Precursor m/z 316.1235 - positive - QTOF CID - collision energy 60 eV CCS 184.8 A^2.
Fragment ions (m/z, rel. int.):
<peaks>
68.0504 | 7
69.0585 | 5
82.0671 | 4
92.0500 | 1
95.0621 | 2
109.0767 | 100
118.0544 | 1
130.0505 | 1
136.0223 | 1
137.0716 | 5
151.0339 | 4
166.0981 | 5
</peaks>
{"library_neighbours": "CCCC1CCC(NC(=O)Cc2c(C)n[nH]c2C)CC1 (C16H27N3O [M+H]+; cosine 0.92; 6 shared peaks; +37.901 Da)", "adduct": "[M+H]+", "candidate_formulas": "C15H23ClNO2P (+2.3 ppm), C15H17N5OS (+2.7 ppm), C9H17ClF3N7 (-7.6 ppm); 42 CHNOPSFCl formulas within 10 ppm", "formula": "C15H17N5OS", "precursor_ion": "C15H18N5OS+", "smiles": "Cc1n[nH]c(C)c1CC(=O)N1CCc2c(sc(N)c2C#N)C1"}
